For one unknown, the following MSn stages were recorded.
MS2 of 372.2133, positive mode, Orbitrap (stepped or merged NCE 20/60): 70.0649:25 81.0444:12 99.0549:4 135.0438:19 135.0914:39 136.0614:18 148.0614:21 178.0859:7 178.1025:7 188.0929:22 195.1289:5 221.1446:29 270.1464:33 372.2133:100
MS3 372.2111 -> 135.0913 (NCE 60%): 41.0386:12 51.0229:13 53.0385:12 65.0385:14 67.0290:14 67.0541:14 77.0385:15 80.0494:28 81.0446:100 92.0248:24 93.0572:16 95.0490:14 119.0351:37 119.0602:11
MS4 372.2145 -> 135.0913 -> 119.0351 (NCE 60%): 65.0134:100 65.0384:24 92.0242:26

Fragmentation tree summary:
C18H26N7O2+ -(C10H15N5O2)-> C8H11N2+
Q: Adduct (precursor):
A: [M+H]+
Q: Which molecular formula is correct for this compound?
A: C18H25N7O2
Q: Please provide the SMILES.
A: CC(CO)(CO)Cn1cnc2c(N3CCCC(c4ccn[nH]4)C3)ncnc21
